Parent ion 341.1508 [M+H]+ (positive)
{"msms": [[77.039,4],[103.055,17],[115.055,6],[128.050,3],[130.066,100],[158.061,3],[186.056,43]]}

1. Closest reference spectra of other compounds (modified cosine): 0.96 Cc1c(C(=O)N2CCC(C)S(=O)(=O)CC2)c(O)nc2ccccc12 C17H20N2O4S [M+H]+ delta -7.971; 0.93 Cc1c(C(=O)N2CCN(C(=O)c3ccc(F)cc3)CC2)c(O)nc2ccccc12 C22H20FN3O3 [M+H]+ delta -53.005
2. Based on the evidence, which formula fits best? C19H20N2O4
3. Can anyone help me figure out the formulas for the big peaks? 186.056 C11H8NO2+, 130.066 C9H8N+, 128.050 C9H6N+, 103.055 C8H7+, 77.039 C6H5+
4. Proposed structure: C1C2CCCC2(C(=O)O)CN1C(=O)c1c(O)nc2ccccc2c1C
5. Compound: (3aS,6aR)-2-(2-hydroxy-4-methylquinoline-3-carbonyl)-octahydrocyclopenta[c]pyrrole-3a-carboxylic acid
6. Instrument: Bruker timsTOF Pro 2
7. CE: 60 eV
8. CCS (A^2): 176.3
